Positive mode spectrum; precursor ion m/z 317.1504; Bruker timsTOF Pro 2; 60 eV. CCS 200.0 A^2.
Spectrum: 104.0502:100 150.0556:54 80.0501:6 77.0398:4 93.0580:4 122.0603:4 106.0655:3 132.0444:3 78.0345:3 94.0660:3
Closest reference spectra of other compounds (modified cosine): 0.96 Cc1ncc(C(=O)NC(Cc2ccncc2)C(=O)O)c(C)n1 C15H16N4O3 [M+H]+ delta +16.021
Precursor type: [M+H]+
Possible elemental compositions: C10H20N8O2S (+0.4 ppm), C17H20N2O4 (+2.6 ppm), C16H23F2O2P (+8.7 ppm); 45 CHNOPSFCl formulas within 10 ppm
Predicted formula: C17H20N2O4
Can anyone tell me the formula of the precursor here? C17H21N2O4+
Annotation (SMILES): O=C(O)C(Cc1ccncc1)NC(=O)C12CC1COC21CCC1
